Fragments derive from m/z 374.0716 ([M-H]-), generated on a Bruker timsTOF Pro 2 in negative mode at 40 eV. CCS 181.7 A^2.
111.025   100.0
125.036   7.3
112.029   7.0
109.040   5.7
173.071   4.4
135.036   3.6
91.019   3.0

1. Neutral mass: 375.0786
2. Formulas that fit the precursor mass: C18H15ClFN3O3 (+0.7 ppm), C18H17NO6S (+3.2 ppm), C10H14ClN9O5 (-4.7 ppm), C11H9F4N9O2 (-7.1 ppm), C10H16ClF2N5O6 (+8.4 ppm); 138 CHNOPSFCl formulas within 10 ppm
3. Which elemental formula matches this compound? C18H15ClFN3O3
4. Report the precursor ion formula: C18H14ClFN3O3-
5. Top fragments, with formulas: 111.025 C6H4FO-
6. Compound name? N-[4-(4-chlorophenyl)-1,2,5-oxadiazol-3-yl]-2-(2-fluorophenoxy)butanamide
7. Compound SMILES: CCC(Oc1ccccc1F)C(=O)Nc1nonc1-c1ccc(Cl)cc1
